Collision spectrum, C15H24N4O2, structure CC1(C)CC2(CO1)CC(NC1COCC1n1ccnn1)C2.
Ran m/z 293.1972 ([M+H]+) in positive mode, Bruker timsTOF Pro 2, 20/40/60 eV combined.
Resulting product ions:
m/z 69.070 (I 15)
m/z 77.039 (I 16)
m/z 79.054 (I 10)
m/z 81.070 (I 7)
m/z 86.060 (I 5)
m/z 91.054 (I 10)
m/z 93.070 (I 23)
m/z 94.053 (I 5)
m/z 95.086 (I 6)
m/z 97.065 (I 5)
m/z 105.070 (I 6)
m/z 121.102 (I 18)
m/z 126.079 (I 28)
m/z 127.087 (I 31)
m/z 139.087 (I 5)
m/z 139.112 (I 5)
m/z 155.094 (I 17)
m/z 247.181 (I 4)
m/z 265.192 (I 9)
m/z 293.197 (I 100)
CCS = 173.9
